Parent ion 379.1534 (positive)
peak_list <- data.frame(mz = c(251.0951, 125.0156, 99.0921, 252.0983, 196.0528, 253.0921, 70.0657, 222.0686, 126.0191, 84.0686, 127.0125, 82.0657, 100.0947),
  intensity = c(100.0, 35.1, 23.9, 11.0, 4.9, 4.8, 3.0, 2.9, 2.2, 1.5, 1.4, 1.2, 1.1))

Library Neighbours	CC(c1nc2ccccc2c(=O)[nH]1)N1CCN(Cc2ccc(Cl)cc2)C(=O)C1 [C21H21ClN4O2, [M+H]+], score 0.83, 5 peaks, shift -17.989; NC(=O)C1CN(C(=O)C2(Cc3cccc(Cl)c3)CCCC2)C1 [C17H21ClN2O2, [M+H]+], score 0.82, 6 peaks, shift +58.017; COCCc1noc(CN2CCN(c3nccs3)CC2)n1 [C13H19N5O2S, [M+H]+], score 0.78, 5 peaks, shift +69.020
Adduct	[M+H]+
Formula	C18H23ClN4O3
Groups	amide, methoxy, tertiary amine, benzene ring, piperazine, aryl chloride
Smiles	COC(C)c1noc(CN2CCN(C(=O)Cc3ccccc3Cl)CC2)n1
Instrument	Bruker timsTOF Pro 2
Collision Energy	stepped 20/40/60 eV
Ccs	185.3
